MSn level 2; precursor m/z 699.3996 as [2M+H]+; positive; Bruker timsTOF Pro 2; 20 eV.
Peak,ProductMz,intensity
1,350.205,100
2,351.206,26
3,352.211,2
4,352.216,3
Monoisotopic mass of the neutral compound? 349.1977. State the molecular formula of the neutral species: C16H26F3N3O2. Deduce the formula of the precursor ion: C32H53F6N6O4+. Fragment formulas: 350.205 C16H27F3N3O2+. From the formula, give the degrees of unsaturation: 4.
